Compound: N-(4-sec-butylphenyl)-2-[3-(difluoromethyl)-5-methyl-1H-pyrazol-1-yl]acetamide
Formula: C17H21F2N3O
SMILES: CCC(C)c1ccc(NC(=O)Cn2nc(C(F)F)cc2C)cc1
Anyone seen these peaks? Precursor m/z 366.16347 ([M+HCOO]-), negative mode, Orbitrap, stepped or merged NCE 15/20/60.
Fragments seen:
(44.99768 m/z, 2)
(105.04527 m/z, 5) "C6H5N2-"
(111.03584 m/z, 4) "C5H4FN2-"
(125.05140 m/z, 56) "C6H6FN2-"
(131.04198 m/z, 7) "C5H5F2N2-"
(145.05762 m/z, 8) "C6H7F2N2-"
(148.11244 m/z, 4) "C10H14N-"
(151.03062 m/z, 8)
(171.03681 m/z, 5)
(320.15791 m/z, 100) "C17H20F2N3O-"
